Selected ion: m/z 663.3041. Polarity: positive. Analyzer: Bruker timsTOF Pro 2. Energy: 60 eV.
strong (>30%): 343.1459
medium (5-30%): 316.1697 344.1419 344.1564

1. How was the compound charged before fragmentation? [2M+Na]+
2. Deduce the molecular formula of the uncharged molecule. C17H24N2O2S
